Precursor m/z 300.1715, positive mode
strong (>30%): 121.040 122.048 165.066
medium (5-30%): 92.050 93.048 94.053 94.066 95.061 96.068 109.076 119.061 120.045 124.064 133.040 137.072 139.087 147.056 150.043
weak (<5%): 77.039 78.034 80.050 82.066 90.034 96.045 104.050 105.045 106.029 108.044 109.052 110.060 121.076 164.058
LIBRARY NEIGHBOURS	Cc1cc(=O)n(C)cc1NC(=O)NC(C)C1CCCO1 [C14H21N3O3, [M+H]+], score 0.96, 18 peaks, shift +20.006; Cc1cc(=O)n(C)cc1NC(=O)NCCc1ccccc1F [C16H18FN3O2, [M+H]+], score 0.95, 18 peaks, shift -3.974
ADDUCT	[M+H]+
NEUTRAL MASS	299.1634
CANDIDATE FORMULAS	C17H21N3O2 (+2.8 ppm), C9H26ClN7S (-5.6 ppm), C10H18FN9O (+8.0 ppm); 21 CHNOPSFCl formulas within 10 ppm
FORMULA	C17H21N3O2
SMILES	Cc1ccc(CCNC(=O)Nc2cn(C)c(=O)cc2C)cc1
INSTRUMENT	Bruker timsTOF Pro 2
COLLISION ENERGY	60 eV
CCS	172.9
